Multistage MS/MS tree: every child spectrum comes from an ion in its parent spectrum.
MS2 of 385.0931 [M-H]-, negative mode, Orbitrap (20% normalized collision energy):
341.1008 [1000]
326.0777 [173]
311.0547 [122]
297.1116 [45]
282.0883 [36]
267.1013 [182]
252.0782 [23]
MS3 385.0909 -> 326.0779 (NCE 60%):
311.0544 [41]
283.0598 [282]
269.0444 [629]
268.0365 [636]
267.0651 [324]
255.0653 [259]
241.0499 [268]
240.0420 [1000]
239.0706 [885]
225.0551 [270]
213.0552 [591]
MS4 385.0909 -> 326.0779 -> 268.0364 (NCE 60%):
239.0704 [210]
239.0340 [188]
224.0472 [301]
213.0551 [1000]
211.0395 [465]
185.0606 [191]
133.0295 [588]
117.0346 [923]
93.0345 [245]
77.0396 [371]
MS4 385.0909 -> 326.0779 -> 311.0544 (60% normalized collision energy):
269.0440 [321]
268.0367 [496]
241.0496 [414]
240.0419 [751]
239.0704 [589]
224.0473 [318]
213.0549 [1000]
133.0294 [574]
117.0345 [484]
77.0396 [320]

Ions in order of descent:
C20H17O8- -(C2H3O2)-> C18H14O6- -(C3H6O)-> C15H8O5-
C20H17O8- -(C2H3O2)-> C18H14O6- -(CH3)-> C17H11O6-
1. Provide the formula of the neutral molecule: C20H18O8
2. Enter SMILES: COc1c(C2=CC(=O)CC(OC)C(=O)O2)cc(O)c(-c2ccc(O)cc2)c1O
